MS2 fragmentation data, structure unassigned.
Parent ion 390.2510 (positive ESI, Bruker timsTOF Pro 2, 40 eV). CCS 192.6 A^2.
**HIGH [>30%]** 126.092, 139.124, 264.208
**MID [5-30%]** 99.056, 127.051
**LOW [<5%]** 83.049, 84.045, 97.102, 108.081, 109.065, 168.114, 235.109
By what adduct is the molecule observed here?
[M+H]+
Neutral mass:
389.2427
Formula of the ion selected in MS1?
C20H32N5O3+
Key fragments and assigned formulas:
264.208 C15H26N3O+; 168.114 C8H14N3O+; 139.124 C8H15N2+; 127.051 C5H7N2O2+; 126.092 C7H12NO+; 99.056 C4H7N2O+; 84.045 C4H6NO+; 83.049 C5H7O+
Composition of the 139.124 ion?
C8H15N2+
Single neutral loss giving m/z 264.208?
C5H6N2O2
Which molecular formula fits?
C20H31N5O3
Rings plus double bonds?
8
Substructure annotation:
amide, urea, piperidine
Putative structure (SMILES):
NC(=O)NC1(C(=O)N2CCCC(Cc3nc(C4CCCCCC4)no3)C2)CC1
